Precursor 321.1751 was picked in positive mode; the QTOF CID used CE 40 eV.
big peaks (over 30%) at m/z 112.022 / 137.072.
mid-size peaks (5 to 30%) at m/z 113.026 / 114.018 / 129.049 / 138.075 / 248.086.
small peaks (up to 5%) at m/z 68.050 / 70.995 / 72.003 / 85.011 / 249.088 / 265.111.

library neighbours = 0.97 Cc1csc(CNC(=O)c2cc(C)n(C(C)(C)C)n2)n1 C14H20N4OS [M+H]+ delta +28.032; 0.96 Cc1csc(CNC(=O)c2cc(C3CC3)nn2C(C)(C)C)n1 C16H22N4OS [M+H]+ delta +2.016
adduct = [M+H]+
formula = C16H24N4OS
groups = amide, pyrazole, thiazole
smiles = Cc1csc(CNC(=O)c2cc(C(C)C)n(C(C)(C)C)n2)n1
name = 1-tert-butyl-N-[(4-methyl-1,3-thiazol-2-yl)methyl]-5-(propan-2-yl)-1H-pyrazole-3-carboxamide
